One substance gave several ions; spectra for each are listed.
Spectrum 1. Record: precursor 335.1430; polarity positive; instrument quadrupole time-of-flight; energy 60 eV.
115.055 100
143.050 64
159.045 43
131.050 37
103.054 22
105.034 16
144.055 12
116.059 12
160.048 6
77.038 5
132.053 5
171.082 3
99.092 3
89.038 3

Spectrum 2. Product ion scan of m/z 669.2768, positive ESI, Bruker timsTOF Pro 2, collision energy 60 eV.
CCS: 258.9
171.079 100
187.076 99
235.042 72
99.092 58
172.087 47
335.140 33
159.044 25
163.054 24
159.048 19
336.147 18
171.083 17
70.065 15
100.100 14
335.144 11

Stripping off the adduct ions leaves 334.1357 from 335.1430 as [M+H]+; 334.1348 from 669.2768 as [2M+H]+.
formula: C17H22N2O3S
fragments: from the [M+H]+ precursor, 171.082 C12H11O+, 143.050 C10H7O+, 115.055 C9H7+, 77.038 C6H5+
smiles: N1(S(=O)(=O)c2ccc(OCC)c3ccccc23)CCN(C)CC1
